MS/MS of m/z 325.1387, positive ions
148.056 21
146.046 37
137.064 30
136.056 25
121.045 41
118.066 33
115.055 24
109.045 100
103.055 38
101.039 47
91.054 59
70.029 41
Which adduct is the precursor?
[M+H]+
Formula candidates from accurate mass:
C16H21FN2O2S (+2.0 ppm), C21H18F2O (-3.5 ppm), C9H21F4N4O2P (-7.4 ppm); 50 CHNOPSFCl formulas within 10 ppm
Which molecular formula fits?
C16H21FN2O2S
Molecular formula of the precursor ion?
C16H22FN2O2S+
Fragment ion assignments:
121.045 C8H6F+; 118.066 C8H8N+; 109.045 C7H6F+; 91.054 C7H7+; 70.029 C3H4NO+
Top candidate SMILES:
O=C(NC1CCSCC1)N1CCOC(c2ccccc2F)C1
MS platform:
Bruker timsTOF Pro 2
Energy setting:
60 eV
Collision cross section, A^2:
176.9
